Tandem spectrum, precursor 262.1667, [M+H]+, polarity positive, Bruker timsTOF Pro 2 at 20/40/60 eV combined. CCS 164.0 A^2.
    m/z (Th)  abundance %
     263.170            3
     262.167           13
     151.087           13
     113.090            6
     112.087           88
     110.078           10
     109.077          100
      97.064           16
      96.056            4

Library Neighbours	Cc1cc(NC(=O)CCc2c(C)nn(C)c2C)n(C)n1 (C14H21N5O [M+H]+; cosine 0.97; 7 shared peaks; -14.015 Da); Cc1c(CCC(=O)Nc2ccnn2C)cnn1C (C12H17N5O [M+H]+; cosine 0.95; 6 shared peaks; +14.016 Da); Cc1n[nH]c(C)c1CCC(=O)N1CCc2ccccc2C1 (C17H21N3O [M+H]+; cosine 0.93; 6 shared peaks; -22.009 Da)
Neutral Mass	261.1590
Formula	C13H19N5O
Rdbe	7
Smiles	Cc1c(CCC(=O)N(C)c2ccn(C)n2)cnn1C
